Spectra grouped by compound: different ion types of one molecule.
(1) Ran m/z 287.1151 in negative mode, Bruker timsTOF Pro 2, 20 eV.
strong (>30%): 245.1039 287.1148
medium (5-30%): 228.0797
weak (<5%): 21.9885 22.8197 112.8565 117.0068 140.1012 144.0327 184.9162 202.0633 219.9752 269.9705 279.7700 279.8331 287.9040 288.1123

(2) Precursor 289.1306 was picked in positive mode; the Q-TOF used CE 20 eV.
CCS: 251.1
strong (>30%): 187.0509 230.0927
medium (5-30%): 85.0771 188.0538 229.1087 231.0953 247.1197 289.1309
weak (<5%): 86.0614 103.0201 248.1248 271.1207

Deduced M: 288.1224 from 287.1151 as [M-H]-, 288.1233 from 289.1306 as [M+H]+.
1. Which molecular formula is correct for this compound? C14H16N4O3
2. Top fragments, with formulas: from the [M-H]- precursor, 245.1039 C12H13N4O2-; 228.0797 C12H10N3O2-; 202.0633 C10H8N3O2-; 144.0327 C8H4N2O-
3. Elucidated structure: CC(=O)NCCNC(=O)c1ccc(-c2nc(C)no2)cc1
